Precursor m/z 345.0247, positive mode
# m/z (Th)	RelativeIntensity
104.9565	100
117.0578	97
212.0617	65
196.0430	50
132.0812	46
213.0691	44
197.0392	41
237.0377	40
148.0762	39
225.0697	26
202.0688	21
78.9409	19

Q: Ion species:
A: [M+H]+
Q: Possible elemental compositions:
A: C12H13ClN4O2S2 (+1.7 ppm), C7H8ClF3N8OS (-2.4 ppm), C11H9ClF4N2O4 (-3.7 ppm); 138 CHNOPSFCl formulas within 10 ppm
Q: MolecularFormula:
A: C12H13ClN4O2S2
Q: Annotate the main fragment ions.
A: 212.0617 C9H12N2O2S+; 196.0430 C9H10NO2S+; 132.0812 C9H10N+
Q: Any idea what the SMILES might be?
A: c12cc(S(N)(=O)=O)ccc1N(Cc1nnsc1Cl)C(C)C2
Q: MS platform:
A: Bruker timsTOF Pro 2
Q: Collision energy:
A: 20/40/60 eV combined
Q: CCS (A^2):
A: 178.6
